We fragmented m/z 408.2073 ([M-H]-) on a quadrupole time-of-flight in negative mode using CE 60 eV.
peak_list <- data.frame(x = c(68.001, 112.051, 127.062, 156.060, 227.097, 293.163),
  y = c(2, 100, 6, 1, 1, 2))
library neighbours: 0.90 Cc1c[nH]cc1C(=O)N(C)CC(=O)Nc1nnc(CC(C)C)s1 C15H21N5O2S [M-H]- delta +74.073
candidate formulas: C17H33F2N5S2 (+0.1 ppm), C19H31N5O3S (-0.5 ppm), C19H34ClF2N3S (+3.8 ppm), C17H30F3N5OS (+5.5 ppm); 70 CHNOPSFCl formulas within 10 ppm
formula: C19H31N5O3S
smiles: n1nc(CC(C)C)sc1NC(=O)CN(C)C(=O)CCC1CCN(C(C)=O)CC1
